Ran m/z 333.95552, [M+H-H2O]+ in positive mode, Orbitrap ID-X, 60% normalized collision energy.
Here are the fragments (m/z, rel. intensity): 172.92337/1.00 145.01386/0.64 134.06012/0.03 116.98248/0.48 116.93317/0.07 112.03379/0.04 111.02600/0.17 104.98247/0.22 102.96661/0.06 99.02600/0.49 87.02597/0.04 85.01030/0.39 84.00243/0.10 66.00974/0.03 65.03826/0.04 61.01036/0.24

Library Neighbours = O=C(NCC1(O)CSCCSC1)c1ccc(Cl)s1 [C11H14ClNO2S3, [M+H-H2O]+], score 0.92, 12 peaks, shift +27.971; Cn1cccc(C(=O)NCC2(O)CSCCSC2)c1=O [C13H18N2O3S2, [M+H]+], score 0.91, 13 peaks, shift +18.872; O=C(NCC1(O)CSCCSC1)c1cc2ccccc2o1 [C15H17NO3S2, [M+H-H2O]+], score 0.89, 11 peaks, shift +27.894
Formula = C11H14BrNO3S2
Fragments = 172.92337 C5H2BrO2+; 145.01386 C6H9S2+; 116.98248 C4H5S2+; 99.02600 C5H7S+; 85.01030 C4H5S+
Groups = amide; alcohol; thioether; furan; aryl bromide
Smiles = o1c(Br)ccc1C(=O)NCC1(O)CSCCSC1
